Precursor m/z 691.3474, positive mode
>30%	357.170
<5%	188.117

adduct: [2M+Na]+
formula: C20H22N4O
precursor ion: C40H44N8NaO2+
rdbe: 12
groups: amide; benzene ring; pyridine; piperidine; pyrazole
smiles: C1(Cn2cccn2)CCCCN1C(=O)Cc1cccc2cccnc12
name: 1-{2-[(1H-pyrazol-1-yl)methyl]piperidin-1-yl}-2-(quinolin-8-yl)ethan-1-one
instrument: Bruker timsTOF Pro 2
collision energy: 20/40/60 eV combined
ccs: 248.4
